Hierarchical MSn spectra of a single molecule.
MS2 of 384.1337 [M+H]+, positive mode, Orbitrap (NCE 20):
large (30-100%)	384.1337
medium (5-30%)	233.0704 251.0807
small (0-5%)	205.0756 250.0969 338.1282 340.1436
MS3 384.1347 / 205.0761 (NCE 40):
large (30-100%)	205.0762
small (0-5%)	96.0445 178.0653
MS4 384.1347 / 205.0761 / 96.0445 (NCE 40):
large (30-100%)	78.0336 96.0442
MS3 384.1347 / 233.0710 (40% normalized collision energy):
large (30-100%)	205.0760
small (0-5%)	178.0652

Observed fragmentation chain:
C23H18N3O3+, minus C9H9NO3 gives C14H9N2+
C23H18N3O3+, minus C8H9NO2 gives C15H9N2O+
{"formula": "C23H17N3O3", "smiles": "c1cccc2nc(-c3ccccn3)cc(C(=O)NC(C(=O)O)c3ccccc3)c12"}
